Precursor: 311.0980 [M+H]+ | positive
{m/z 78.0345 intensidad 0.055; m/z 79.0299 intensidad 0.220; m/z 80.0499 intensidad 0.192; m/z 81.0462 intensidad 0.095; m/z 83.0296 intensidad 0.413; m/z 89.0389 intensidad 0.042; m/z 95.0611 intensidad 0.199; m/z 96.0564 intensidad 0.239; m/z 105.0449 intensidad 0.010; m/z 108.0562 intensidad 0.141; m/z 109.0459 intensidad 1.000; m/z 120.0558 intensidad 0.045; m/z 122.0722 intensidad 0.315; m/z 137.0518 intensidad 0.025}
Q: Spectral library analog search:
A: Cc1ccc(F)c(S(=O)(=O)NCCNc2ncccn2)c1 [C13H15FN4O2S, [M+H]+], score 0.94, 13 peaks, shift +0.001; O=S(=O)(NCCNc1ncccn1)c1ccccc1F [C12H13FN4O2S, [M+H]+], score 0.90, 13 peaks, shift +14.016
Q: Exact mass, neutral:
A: 310.0900
Q: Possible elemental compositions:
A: C12H22O5S2 (-0.5 ppm), C13H15FN4O2S (+2.4 ppm), C13H24ClO2PS (-5.1 ppm), C8H16ClFN8S (+5.2 ppm); 57 CHNOPSFCl formulas within 10 ppm
Q: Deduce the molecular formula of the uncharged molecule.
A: C13H15FN4O2S
Q: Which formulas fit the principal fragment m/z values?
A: 120.0558 C6H6N3+, 109.0459 C7H6F+, 108.0562 C5H6N3+
Q: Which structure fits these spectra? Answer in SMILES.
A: Cc1cc(S(=O)(=O)NCCNc2ncccn2)ccc1F
Q: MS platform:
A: Bruker timsTOF Pro 2
Q: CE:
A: 60 eV
Q: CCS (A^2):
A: 166.7
